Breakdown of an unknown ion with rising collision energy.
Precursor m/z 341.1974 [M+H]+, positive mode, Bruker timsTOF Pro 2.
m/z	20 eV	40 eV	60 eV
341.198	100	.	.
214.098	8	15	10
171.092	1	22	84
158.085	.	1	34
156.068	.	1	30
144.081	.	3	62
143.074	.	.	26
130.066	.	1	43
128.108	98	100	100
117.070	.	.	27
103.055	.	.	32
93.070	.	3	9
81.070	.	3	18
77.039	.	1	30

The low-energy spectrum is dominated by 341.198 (C19H25N4O2+), the high-energy spectrum by 128.108 (C7H14NO+).
{"fragments": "214.098 C12H12N3O+; 171.092 C11H11N2+; 158.085 C10H10N2+; 156.068 C10H8N2+; 130.066 C9H8N+; 128.108 C7H14NO+; 103.055 C8H7+; 81.070 C6H9+", "formula": "C19H24N4O2", "smiles": "O=C(NCCc1ccc(-n2cccn2)cc1)N1CCC2(CCOC2)C1"}
